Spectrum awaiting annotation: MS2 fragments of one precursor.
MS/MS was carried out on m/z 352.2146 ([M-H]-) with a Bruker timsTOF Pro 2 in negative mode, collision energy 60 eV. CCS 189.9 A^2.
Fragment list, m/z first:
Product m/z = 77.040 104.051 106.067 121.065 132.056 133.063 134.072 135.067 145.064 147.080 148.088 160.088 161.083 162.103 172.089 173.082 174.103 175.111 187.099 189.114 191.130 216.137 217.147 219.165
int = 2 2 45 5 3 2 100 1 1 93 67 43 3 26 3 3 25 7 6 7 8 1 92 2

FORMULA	C20H27N5O
NAME	2-[4-(5-cyclopropyl-1H-1,2,4-triazol-3-yl)piperidin-1-yl]-N-methyl-N-phenylpropanamide
SMILES	CC(C(=O)N(C)c1ccccc1)N1CCC(c2n[nH]c(C3CC3)n2)CC1
